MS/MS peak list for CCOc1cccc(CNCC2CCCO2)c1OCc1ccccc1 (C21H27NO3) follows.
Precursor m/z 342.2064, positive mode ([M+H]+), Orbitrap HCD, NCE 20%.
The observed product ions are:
strong (>30%): 195.080 206.129 241.122 342.207
medium (5-30%): 57.033 91.054 102.091 105.069 114.091 135.080 167.085 180.101 192.138 213.091 251.152
weak (<5%): 70.065 151.075 177.092 185.096
